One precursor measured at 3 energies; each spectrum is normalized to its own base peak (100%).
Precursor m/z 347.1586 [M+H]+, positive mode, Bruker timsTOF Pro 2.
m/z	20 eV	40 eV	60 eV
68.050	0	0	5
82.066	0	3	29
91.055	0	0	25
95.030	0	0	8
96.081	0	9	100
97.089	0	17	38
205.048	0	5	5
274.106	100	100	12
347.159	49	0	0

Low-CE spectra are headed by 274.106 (C13H15F3NO2+); high-CE spectra are headed by 96.081 (C6H10N+).
- Formula: C16H21F3N2O3
- Structural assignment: CN(C)C(=O)C1CCCN1CCOc1ccc(OC(F)(F)F)cc1
